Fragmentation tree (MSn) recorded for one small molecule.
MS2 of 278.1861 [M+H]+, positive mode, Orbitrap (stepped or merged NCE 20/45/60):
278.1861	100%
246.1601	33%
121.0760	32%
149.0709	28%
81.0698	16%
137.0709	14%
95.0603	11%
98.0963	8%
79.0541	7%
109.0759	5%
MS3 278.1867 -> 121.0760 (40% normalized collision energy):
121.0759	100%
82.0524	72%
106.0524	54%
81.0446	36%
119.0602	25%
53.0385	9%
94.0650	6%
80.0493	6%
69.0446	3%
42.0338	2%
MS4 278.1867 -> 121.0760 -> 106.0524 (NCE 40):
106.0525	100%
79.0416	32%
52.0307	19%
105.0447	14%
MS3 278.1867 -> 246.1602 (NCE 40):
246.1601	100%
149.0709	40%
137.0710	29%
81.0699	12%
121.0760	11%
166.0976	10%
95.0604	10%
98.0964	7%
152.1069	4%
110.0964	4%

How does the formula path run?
C15H24N3O2+ -(C8H15NO2)-> C7H9N2+ -(CH3)-> C6H6N2+
C15H24N3O2+ -(CH4O)-> C14H20N3O+
{"formula": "C15H23N3O2", "smiles": "COC1(CNC(=O)C2CCc3nccn3C2)CCCC1"}
